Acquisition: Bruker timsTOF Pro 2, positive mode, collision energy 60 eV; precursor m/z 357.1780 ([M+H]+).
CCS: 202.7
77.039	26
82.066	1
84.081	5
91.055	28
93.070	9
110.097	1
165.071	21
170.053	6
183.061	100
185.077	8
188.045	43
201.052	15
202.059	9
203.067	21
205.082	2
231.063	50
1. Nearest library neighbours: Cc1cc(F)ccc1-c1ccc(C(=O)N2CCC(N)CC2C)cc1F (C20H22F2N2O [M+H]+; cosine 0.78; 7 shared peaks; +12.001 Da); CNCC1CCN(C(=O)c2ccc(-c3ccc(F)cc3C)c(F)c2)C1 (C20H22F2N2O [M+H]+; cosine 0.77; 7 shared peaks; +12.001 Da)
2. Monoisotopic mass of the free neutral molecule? 356.1700
3. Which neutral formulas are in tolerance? C17H34Cl2OS (-0.1 ppm), C21H22F2N2O (+2.0 ppm), C14H33N2O2PS2 (-3.9 ppm), C15H24F4N2O3 (-4.4 ppm); 55 CHNOPSFCl formulas within 10 ppm
4. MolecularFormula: C21H22F2N2O
5. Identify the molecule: N-{8-azabicyclo[3.2.1]octan-3-yl}-2,4'-difluoro-2'-methyl-[1,1'-biphenyl]-4-carboxamide
6. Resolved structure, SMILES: Cc1cc(F)ccc1-c1ccc(C(=O)NC2CC3CCC(C2)N3)cc1F
